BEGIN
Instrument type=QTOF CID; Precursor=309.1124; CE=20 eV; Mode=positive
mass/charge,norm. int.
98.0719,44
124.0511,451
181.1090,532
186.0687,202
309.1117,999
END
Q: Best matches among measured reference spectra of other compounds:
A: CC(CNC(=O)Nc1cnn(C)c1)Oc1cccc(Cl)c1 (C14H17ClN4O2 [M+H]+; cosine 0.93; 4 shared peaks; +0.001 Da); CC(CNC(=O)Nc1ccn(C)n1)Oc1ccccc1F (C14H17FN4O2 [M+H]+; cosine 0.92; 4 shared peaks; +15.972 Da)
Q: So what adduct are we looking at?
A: [M+H]+
Q: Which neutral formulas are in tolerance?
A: C7H16F4N6OS (+2.9 ppm), C14H17ClN4O2 (+3.6 ppm), C13H17N4O3P (+4.2 ppm), C12H18F6S (+5.8 ppm); 52 CHNOPSFCl formulas within 10 ppm
Q: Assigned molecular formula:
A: C14H17ClN4O2
Q: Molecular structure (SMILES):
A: CC(CNC(=O)Nc1cnn(C)c1)Oc1ccccc1Cl
Q: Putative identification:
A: 1-[2-(2-chlorophenoxy)propyl]-3-(1-methyl-1H-pyrazol-4-yl)urea
